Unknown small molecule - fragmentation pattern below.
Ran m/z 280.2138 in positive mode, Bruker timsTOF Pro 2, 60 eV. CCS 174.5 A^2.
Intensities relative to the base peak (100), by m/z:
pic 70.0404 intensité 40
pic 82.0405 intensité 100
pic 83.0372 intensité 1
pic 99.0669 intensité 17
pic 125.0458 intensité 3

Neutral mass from [M+H]+: 280.2138 - 1.0073 = 279.2065 Da.
Got 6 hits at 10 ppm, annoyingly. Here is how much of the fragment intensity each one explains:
C14H25N5O +2.2 ppm, 100%
C12H30N3O2P -3.7 ppm, 13%
C13H29NO5 +7.0 ppm, 2%
The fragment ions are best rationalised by C14H25N5O (delta +2.2 ppm, RDBE 5).
Assign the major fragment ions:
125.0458 C4H5N4O+, loss of C10H21N
99.0669 C3H7N4+, loss of C11H19NO
82.0405 C3H4N3+, loss of C11H22N2O
70.0404 C2H4N3+, loss of C12H22N2O
Proposed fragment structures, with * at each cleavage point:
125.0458 *C(=O)NCc1ncnn1*
99.0669 *NCc1ncnn1*
82.0405 *Cc1ncnn1*
70.0404 *c1ncnn1*
Taken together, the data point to CC1(CCNC(=O)NCc2ncnn2C(C)(C)C)CC1 (C14H25N5O).
